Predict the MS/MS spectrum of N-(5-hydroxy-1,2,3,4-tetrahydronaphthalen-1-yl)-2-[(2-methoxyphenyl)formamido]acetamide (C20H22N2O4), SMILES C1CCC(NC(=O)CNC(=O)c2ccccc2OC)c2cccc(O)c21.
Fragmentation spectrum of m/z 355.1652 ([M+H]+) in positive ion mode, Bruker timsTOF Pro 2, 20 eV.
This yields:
++ (5–30 %): 164.071 [C9H10NO2+]; 209.092 [C10H13N2O3+]
+++ (> 30 %): 135.044 [C8H7O2+]; 147.081 [C10H11O+]; 192.066 [C10H10NO3+]
